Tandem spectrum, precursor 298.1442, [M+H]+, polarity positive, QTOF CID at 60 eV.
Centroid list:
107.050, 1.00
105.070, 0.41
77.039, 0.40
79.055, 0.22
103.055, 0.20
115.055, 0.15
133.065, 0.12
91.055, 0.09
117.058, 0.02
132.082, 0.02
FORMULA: C18H19NO3
SMILES: O=C(CCc1ccc(O)cc1)NC1c2ccccc2CC1O
